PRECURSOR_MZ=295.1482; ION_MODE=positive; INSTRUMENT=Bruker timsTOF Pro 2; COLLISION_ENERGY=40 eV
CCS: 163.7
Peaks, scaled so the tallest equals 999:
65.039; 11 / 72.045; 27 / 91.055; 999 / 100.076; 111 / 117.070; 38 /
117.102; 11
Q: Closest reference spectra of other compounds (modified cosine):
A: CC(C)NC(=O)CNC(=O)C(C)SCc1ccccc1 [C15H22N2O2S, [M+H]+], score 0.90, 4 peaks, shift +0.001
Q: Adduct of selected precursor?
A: [M+H]+
Q: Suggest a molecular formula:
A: C15H22N2O2S
Q: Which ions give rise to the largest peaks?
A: 100.076 C5H10NO+, 91.055 C7H7+
Q: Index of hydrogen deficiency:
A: 6
Q: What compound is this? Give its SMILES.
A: CC(SCc1ccccc1)C(=O)NCCC(=O)N(C)C
